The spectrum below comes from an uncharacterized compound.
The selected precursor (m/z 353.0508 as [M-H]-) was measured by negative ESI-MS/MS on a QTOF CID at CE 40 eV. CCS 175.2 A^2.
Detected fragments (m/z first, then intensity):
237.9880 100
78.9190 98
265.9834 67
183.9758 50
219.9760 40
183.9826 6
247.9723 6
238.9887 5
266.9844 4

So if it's [M-H]-, the molecule itself is 353.0508 + 1.0073 = 354.0581 Da.
Elemental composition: C15H19BrN2O3, +0.5 ppm, RDBE 7.
Diagnostic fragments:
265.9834 C11H9BrNO2-, loss of morpholine (C4H9NO)
247.9723 C11H7BrNO-, loss of C4H11NO2
237.9880 C10H9BrNO-, loss of C5H9NO2
219.9760 C10H7BrN-, loss of C5H11NO3
183.9758 C7H7BrN-, loss of C8H11NO3
78.9190 Br-, loss of C15H18N2O3; bromide
For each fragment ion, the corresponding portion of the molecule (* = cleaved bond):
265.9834 *C(=O)CCC(=O)Nc1ccc(Br)cc1C
237.9880 *CCC(=O)Nc1ccc(Br)cc1C
183.9758 *Nc1ccc(Br)cc1C
The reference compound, O=C(CCC(=O)N1CCOCC1)Nc1ccc(Br)cc1C, has the formula C15H19BrN2O3.
